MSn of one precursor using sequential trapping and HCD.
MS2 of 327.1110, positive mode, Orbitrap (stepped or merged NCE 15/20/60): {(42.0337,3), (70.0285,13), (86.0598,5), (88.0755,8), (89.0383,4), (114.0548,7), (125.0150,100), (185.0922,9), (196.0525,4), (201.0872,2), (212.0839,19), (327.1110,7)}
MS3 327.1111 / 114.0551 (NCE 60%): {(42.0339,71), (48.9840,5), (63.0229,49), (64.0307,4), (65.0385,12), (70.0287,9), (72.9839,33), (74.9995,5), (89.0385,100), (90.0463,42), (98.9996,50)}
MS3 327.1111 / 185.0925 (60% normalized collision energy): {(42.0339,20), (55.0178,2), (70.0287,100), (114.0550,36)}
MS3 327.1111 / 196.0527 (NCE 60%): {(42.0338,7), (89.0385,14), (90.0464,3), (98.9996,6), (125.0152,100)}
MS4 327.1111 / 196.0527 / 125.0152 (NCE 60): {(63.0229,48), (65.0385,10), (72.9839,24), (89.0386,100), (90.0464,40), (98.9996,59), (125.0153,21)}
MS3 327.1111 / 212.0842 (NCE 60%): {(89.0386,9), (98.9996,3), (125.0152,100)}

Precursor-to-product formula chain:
C15H20ClN2O4+, minus C10H12ClNO2 gives C5H8NO2+
C15H20ClN2O4+, minus C7H7ClO gives C8H13N2O3+
C15H20ClN2O4+, minus C5H9NO3 gives C10H11ClNO+, minus C3H5NO gives C7H6Cl+
{"adduct": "[M+H]+", "formula": "C15H19ClN2O4", "smiles": "c1cc(Cl)ccc1CN(CCC(=O)O)C(=O)N1CCOCC1"}
